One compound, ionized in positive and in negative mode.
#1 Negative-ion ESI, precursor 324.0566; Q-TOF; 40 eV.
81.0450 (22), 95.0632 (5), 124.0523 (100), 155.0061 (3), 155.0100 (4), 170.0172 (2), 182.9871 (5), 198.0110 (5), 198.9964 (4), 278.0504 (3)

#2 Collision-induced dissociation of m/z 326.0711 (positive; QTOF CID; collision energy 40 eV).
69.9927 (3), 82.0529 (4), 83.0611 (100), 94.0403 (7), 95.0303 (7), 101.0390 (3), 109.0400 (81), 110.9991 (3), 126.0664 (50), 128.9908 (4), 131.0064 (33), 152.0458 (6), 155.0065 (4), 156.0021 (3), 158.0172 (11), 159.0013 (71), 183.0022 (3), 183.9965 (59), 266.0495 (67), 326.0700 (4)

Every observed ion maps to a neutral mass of 325.0639 from 324.0566 as [M-H]-; 325.0638 from 326.0711 as [M+H]+.
FORMULA	C14H13ClFN3O3
FRAGMENTS	from the [M-H]- precursor, 198.9964 C9H5ClFO2-; 155.0061 C8H5ClF-; 81.0450 C4H5N2-
SMILES	c1(C(CC(=O)O)NC(=O)c2ccnn2C)ccc(Cl)c(F)c1
